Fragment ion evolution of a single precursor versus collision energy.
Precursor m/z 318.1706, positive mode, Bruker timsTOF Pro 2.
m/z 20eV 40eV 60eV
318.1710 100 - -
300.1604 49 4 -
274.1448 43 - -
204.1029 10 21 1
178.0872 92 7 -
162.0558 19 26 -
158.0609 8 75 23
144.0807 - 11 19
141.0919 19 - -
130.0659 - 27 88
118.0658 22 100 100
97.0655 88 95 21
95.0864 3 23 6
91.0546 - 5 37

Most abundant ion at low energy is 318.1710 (C18H24NO4+); at high energy it is 118.0658 (C8H8N+).
adduct	[M+H]+
fragments	300.1604 C18H22NO3+, 274.1448 C16H20NO3+, 204.1029 C12H14NO2+, 178.0872 C10H12NO2+, 162.0558 C9H8NO2+, 158.0609 C10H8NO+, 144.0807 C10H10N+, 141.0919 C8H13O2+
formula	C18H23NO4
smiles	CC1OC(C)C(C(=O)N2CC(CC(=O)O)c3ccccc32)C1C
